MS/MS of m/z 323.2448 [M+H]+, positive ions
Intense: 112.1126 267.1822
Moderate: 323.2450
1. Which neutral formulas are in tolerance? C17H30N4O2 (+2.0 ppm), C16H34O6 (+6.2 ppm), C12H28F2N8 (-9.2 ppm); 11 CHNOPSFCl formulas within 10 ppm
2. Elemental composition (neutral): C17H30N4O2
3. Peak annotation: 267.1822 C13H23N4O2+, 112.1126 C7H14N+
4. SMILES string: CC1CC(NCc2c(C(=O)OC(C)(C)C)cnn2C)CCN1C
5. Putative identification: tert-butyl 5-{[(1,2-dimethylpiperidin-4-yl)amino]methyl}-1-methyl-1H-pyrazole-4-carboxylate
6. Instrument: Bruker timsTOF Pro 2
7. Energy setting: 20 eV
8. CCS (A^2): 180.7
